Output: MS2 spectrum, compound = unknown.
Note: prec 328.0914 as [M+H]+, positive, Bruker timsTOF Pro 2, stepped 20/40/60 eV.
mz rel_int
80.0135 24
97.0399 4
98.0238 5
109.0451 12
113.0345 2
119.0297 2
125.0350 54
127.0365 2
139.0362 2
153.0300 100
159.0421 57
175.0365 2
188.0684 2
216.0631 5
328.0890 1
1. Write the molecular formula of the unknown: C14H12F3N3O3
2. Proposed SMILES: O=C(Cn1[nH]c(=O)ccc1=O)NCc1cccc(C(F)(F)F)c1
